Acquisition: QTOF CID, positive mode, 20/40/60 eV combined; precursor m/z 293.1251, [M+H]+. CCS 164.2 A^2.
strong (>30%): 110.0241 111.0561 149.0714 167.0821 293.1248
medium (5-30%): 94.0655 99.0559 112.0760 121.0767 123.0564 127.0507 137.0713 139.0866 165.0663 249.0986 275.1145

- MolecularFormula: C13H16N4O4
- Key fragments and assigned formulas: 167.0821 C8H11N2O2+, 111.0561 C5H7N2O+, 110.0241 C5H4NO2+
- What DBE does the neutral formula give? 8
- Which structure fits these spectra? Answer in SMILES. Cc1conc1C(=O)NC1COCC1Oc1cnn(C)c1
